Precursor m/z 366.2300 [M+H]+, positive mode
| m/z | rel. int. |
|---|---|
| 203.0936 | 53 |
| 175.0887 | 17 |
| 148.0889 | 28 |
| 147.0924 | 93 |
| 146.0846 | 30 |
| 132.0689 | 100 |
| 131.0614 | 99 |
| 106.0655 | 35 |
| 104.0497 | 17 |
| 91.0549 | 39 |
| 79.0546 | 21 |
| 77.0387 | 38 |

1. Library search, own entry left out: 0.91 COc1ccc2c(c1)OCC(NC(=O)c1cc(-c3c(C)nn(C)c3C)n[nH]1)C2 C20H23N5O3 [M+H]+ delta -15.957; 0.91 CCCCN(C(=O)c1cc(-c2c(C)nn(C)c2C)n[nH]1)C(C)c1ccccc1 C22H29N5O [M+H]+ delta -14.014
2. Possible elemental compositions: C18H28FN5O2 (+0.1 ppm), C21H27N5O (+3.2 ppm), C16H33FN3O3P (-4.5 ppm), C18H37ClNO2P (-6.4 ppm); 24 CHNOPSFCl formulas within 10 ppm
3. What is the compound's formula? C21H27N5O
4. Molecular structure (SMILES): Cc1nn(C)c(C)c1-c1cc(C(=O)N(C)C(c2ccccc2)C(C)C)[nH]n1
5. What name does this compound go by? N,1',3',5'-tetramethyl-N-(2-methyl-1-phenylpropyl)-1H,1'H-[3,4'-bipyrazole]-5-carboxamide
6. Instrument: Bruker timsTOF Pro 2
7. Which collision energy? 60 eV
8. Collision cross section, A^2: 202.3
